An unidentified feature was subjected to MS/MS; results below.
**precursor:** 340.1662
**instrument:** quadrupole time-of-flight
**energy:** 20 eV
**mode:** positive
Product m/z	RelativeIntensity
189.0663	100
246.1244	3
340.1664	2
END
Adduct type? [M+H]+
Neutral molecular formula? C19H21N3O3
Assigned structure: CC(COc1ccccc1)NC(=O)c1ccc2c(c1)NC(=O)CN2C
